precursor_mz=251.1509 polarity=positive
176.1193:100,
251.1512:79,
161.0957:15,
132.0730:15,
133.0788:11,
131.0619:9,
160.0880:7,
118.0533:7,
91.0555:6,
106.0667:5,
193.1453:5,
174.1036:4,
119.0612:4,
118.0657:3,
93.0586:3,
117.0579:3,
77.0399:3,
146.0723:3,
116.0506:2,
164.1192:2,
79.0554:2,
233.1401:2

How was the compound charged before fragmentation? [M+H]+. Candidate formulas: C12H18N4O2 (+2.6 ppm), C10H23N2O3P (-4.0 ppm), C12H26OS2 (+4.5 ppm), C11H23ClN2O2 (-4.7 ppm), C7H19ClN8 (+6.0 ppm); 7 CHNOPSFCl formulas within 10 ppm. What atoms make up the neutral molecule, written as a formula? C12H18N4O2. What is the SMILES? CN(C)c1ccc(C2CCCN2C(=O)CO)nn1. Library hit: 1-{2-[6-(dimethylamino)pyridazin-3-yl]pyrrolidin-1-yl}-2-hydroxyethan-1-one. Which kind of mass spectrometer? Bruker timsTOF Pro 2. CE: stepped 20/40/60 eV. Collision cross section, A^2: 157.0.
